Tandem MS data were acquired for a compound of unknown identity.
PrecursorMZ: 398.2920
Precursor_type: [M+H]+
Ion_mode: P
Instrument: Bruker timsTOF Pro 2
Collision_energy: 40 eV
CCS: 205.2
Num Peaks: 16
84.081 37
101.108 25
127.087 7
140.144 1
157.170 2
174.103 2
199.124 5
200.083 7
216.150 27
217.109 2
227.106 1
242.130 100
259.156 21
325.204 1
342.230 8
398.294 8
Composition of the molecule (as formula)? C23H35N5O
Annotated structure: n1(-c2ccccc2C)ncc(NC(=O)NC2CCN(C(C)(C)C)CC2)c1C(C)C
